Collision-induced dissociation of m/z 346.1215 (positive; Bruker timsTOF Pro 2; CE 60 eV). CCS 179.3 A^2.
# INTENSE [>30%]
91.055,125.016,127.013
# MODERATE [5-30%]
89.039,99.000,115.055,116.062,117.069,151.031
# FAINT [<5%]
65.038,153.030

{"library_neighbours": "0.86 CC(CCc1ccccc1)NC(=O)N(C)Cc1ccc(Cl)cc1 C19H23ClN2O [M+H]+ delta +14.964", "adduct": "[M+H]+", "formula": "C19H20ClNO3", "smiles": "CC(NC(=O)C(Cc1ccccc1)Cc1ccc(Cl)cc1)C(=O)O"}
